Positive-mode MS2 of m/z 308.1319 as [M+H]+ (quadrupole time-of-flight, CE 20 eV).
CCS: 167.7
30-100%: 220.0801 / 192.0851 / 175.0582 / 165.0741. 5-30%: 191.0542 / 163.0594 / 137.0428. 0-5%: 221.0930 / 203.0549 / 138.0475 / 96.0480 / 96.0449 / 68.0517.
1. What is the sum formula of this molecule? C16H21NO3S
2. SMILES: CCCC(=O)OCc1cccc(SC2CCN(C)C2=O)c1
3. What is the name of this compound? {3-[(1-methyl-2-oxopyrrolidin-3-yl)sulfanyl]phenyl}methyl butanoate
